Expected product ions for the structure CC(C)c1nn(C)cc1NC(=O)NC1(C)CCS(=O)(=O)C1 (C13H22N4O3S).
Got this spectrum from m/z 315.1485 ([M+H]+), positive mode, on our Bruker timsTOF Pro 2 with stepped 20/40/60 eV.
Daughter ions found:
30-100% | 124.0515 [C5H6N3O+] 166.0982 [C8H12N3O+] 315.1490 [C13H23N4O3S+]
5-30% | 140.1190 [C7H14N3+] 150.0606
0-5% | 81.0457 [C4H5N2+] 96.0564 [C4H6N3+] 133.0327 [C5H9O2S+]
